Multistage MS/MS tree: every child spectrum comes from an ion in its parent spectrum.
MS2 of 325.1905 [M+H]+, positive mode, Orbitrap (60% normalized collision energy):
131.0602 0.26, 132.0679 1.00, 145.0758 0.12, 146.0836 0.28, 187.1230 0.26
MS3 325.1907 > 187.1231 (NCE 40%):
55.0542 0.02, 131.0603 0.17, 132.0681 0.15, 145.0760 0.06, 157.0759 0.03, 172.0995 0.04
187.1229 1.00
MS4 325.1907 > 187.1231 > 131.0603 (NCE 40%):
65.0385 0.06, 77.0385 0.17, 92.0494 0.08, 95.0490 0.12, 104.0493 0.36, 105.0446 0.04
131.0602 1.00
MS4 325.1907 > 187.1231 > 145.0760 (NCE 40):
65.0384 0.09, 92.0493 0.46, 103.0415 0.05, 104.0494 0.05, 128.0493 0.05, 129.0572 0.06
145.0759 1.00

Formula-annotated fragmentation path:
C20H25N2O2+ -(C8H10O2)-> C12H15N2+ -(C4H8)-> C8H7N2+
C20H25N2O2+ -(C8H10O2)-> C12H15N2+ -(C3H6)-> C9H9N2+
Q: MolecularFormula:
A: C20H24N2O2
Q: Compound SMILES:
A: c12ccccc1n(CC(C)CC)c(COc1ccc(OC)cc1)n2
Q: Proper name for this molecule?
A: 2-[(4-methoxyphenoxy)methyl]-1-(2-methylbutyl)-1H-benzimidazole
